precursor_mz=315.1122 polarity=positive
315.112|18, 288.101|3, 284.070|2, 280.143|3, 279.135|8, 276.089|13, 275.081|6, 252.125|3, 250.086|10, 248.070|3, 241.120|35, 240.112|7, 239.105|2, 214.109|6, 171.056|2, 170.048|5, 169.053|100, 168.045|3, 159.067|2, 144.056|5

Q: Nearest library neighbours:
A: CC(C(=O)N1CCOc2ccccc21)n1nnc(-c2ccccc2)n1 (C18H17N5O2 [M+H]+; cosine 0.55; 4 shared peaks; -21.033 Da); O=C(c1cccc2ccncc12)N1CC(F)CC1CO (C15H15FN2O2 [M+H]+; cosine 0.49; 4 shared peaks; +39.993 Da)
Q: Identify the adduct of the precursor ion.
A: [M+H]+
Q: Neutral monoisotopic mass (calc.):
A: 314.1047
Q: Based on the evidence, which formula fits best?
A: C15H15ClN6
Q: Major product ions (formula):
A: 279.135 C15H15N6+, 276.089 C12H13ClN6+, 250.086 C11H13ClN5+, 241.120 C12H13N6+, 240.112 C12H12N6+
Q: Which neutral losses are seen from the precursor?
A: ClH (hydrogen chloride) to 279.135
Q: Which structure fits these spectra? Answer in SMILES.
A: C#CCN(C)c1c(C#N)cnn1-c1nn2c(c1Cl)CCCC2
Q: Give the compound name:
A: Pyraclonil
Q: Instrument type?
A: Orbitrap ID-X
Q: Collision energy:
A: 30% (normalized)
